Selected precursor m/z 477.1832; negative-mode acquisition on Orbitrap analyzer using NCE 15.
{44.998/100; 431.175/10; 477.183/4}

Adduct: [M+HCOO]-
Formula: C21H28N4O4S
Fragments: 431.175 C21H27N4O4S-
Neutral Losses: CH2O2 (formic acid from the adduct) to 431.175
Smiles: COc1ccc(CC(=O)NCCCS(=O)(=O)N2CCN(c3ccccn3)CC2)cc1
